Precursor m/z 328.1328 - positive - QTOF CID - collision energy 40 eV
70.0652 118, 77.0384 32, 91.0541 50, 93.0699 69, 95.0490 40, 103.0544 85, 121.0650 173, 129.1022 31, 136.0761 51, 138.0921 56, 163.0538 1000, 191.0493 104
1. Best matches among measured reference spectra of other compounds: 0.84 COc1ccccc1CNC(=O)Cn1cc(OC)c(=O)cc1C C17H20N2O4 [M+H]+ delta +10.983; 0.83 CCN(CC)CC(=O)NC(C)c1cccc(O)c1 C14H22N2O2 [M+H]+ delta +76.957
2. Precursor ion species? [M+H]+
3. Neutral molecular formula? C14H21N3O4S
4. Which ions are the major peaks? 163.0538 C5H11N2O2S+; 121.0650 C8H9O+; 70.0652 C4H8N+
5. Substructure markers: 70.0652 = pyrrolinium (proline/pyrrolidine immonium)
6. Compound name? 1-{[2-(furan-2-yl)pyrrolidin-1-yl]sulfonyl}-N-methylpyrrolidine-2-carboxamide
7. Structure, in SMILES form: CNC(=O)C1CCCN1S(=O)(=O)N1CCCC1c1ccco1
